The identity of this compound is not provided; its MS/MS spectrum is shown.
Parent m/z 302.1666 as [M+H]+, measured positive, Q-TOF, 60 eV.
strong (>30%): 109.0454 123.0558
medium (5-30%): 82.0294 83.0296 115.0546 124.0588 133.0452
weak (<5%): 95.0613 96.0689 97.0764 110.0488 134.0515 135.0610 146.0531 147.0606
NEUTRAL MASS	301.1590
PRECURSOR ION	C17H21FN3O+
FRAGMENTS	123.0558 C6H7N2O+, 109.0454 C7H6F+, 82.0294 C4H4NO+
DIAGNOSTIC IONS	109.0454 = fluorobenzyl
FORMULA	C17H20FN3O
RDBE	9
GROUPS	amide; benzene ring; pyrrolidine; pyrazole; aryl fluoride
SMILES	c1nn(C)c(C)c1C(=O)N1CCCC1Cc1cccc(F)c1
NAME	4-{2-[(3-fluorophenyl)methyl]pyrrolidine-1-carbonyl}-1,5-dimethyl-1H-pyrazole
